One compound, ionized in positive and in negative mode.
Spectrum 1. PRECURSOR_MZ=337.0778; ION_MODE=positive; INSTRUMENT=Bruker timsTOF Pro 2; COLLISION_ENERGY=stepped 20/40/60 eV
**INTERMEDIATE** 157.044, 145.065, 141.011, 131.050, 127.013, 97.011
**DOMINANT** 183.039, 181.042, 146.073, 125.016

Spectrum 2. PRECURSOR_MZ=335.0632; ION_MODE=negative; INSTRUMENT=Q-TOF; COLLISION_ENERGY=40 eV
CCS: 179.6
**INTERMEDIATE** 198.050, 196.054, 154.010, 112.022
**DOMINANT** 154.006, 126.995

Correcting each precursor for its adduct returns 336.0705 from 337.0778 as [M+H]+; 336.0705 from 335.0632 as [M-H]-.
FORMULA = C16H17ClN2O2S
FRAGMENTS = from the [M-H]- precursor, 196.054 C10H11ClNO-, 154.006 C7H5ClNO-, 126.995 C6H4ClO-, 112.022 C5H6NS-
SMILES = O=C(NCc1ccsc1)NC1CCCOc2cc(Cl)ccc21
